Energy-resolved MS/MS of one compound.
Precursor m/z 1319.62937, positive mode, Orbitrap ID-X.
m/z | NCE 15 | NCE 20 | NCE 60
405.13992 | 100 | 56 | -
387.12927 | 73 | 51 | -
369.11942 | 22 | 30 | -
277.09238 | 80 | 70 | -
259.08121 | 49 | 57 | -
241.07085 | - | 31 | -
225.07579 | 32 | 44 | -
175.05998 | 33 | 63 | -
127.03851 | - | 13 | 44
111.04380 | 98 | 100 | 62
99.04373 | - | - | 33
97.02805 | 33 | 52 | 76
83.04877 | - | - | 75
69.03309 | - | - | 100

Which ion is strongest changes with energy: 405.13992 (C17H25O11+) at the low end, 69.03309 (C4H5O+) at the high end.
{"adduct": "[M+H]+", "fragments": "405.13992 C17H25O11+; 277.09238 C11H17O8+; 259.08121 C11H15O7+; 241.07085 C11H13O6+; 175.05998 C7H11O5+; 127.03851 C6H7O3+; 111.04380 C6H7O2+; 99.04373 C5H7O2+", "formula": "C63H98O29", "class": "Lipids and lipid-like molecules / Prenol lipids", "np_class": "Terpenoids > Triterpenoids > Oleanane triterpenoids", "name": "Tubeimoside 1", "smiles": "CC1OC(OC2C(OC(=O)C34C=CC5(C)C(=CCC6C7(C)CC(O)C(OC8OC(CO)C(O)C(O)C8OC8OCC(OC(=O)CC(C)(O)CC(=O)O)C(O)C8O)C(C)(C)C7CCC65C)C3CC(C)(C)CC4)OCC(O)C2OC2OCC(O)C(O)C2O)C(O)C(O)C1O", "reported_from": "Bolbostemma paniculatum"}
